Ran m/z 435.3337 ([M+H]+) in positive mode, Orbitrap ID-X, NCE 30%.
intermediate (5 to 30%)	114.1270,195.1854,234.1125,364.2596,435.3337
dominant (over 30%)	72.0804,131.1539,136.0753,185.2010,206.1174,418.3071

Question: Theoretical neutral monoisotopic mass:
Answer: 434.3257
Question: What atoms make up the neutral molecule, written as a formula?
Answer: C24H42N4O3
Question: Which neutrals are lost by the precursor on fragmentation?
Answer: H3N (ammonia) to 418.3071
Question: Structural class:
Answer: Organic acids and derivatives > Carboxylic acids and derivatives > Amino acids, peptides, and analogues
Question: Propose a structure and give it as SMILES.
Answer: CCCC(=O)NC(Cc1ccc(O)cc1)C(=O)NCCCCCCCNCCCCN
Question: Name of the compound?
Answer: Philanthotoxin-74
